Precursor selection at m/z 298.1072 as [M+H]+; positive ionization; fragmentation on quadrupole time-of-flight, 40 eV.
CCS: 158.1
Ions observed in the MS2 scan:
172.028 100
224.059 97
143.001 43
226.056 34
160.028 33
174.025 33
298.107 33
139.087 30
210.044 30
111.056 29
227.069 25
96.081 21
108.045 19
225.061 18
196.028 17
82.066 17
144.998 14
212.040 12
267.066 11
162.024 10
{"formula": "C12H16ClN5O2", "smiles": "COc1ncc(Cl)c(N2CCC3C(C2)NC(=O)N3C)n1", "name": "(3aR,7aS)-5-(5-chloro-2-methoxypyrimidin-4-yl)-1-methyl-octahydro-1H-imidazo[4,5-c]pyridin-2-one"}
